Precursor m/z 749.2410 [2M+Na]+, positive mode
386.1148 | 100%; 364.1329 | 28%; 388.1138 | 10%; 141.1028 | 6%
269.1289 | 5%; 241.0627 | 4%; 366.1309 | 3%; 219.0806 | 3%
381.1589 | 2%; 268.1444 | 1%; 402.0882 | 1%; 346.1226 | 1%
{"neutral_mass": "363.1253", "formula": "C17H21N3O4S", "fragments": "269.1289 C16H17N2O2+; 141.1028 C7H13N2O+", "groups": "amide; sulfonamide; benzene ring; piperidine", "name": "N-{[1-(5-phenyl-1,2-oxazole-3-carbonyl)piperidin-2-yl]methyl}methanesulfonamide", "smiles": "CS(=O)(=O)NCC1CCCCN1C(=O)c1cc(-c2ccccc2)on1", "instrument": "Bruker timsTOF Pro 2", "collision_energy": "stepped 20/40/60 eV", "ccs": "267.8"}
